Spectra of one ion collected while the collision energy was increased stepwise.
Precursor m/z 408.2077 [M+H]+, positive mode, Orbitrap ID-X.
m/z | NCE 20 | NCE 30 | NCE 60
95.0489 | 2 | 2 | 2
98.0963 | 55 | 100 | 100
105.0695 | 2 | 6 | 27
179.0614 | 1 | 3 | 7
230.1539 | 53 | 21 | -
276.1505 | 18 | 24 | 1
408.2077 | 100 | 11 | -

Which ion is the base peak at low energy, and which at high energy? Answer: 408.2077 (C24H27FN3O2+) and 98.0963 (C6H12N+), respectively.
Q: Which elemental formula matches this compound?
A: C24H26FN3O2
Q: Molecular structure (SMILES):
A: Cc1cccc(CC(=O)N2CCC(Cn3c(C)nc4cc(F)ccc4c3=O)CC2)c1
